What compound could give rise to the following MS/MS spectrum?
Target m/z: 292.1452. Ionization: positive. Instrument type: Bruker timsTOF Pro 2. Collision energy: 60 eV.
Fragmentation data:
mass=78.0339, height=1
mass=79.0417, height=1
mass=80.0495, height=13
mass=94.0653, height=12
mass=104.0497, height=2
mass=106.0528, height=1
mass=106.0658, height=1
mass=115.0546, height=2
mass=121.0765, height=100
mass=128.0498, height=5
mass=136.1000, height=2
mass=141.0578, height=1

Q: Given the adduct [M+H]+, what is the neutral mass? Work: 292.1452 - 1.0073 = 291.1379 Da.
20 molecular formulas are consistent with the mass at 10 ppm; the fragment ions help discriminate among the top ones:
C15H18FN3O2 -1.3 ppm, 100%
C18H17N3O +2.6 ppm, 100%
C16H22NO2P -3.1 ppm, 100%
C8H18FN9S -3.7 ppm, 100%
C11H14FN9 +7.9 ppm, 100%
While C18H17N3O and C11H14FN9 explain an equal share of the peaks, the assignment goes to C18H17N3O (+2.6 ppm, RDBE 12).
MS2 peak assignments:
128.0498 C9H6N+, loss of C9H12N2O
121.0765 C7H9N2+, loss of C11H9NO
94.0653 C6H8N+, loss of C12H10N2O
80.0495 C5H6N+, loss of C13H12N2O
Suggested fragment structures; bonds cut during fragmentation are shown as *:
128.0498 *c1nccc2ccccc12
94.0653 *C(*)c1ccncc1
80.0495 *c1ccncc1
In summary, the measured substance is CC(c1ccncc1)N(C)C(=O)c1nccc2ccccc12, of composition C18H17N3O.
